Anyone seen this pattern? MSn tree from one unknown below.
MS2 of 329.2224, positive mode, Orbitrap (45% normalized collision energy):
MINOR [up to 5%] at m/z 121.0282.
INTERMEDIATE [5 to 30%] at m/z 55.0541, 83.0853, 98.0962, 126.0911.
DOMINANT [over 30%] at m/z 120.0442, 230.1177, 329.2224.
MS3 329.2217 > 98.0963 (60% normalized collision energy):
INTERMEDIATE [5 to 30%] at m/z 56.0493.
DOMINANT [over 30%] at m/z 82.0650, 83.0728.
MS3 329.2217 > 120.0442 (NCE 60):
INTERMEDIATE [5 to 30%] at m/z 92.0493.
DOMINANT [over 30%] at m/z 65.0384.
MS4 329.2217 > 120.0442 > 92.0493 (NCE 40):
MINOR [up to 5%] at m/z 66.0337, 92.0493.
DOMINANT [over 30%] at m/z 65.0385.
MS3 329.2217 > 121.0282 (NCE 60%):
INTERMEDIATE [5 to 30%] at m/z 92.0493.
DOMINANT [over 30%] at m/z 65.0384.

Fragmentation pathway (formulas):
C20H29N2O2+ -(C14H17NO2)-> C6H12N+
C20H29N2O2+ -(C13H23NO)-> C7H6NO+ -(CO)-> C6H6N+
1. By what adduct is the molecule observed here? [M+H]+
2. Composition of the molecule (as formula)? C20H28N2O2
3. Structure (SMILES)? O=C(Nc1ccc(C(=O)N2CCCCCC2)cc1)C1CCCCC1
